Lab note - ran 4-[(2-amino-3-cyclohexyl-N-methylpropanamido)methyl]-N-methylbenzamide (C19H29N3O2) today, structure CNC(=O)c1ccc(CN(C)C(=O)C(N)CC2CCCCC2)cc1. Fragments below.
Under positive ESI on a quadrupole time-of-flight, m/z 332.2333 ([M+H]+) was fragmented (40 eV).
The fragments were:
148.076	999	C9H10NO+
120.081	528	C8H10N+
126.128	422	C8H16N+
83.085	167	C6H11+
289.202	108
179.119	89	C10H15N2O+
172.087	85	C10H10N3+
100.112	72	C6H14N+
CCS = 190.6
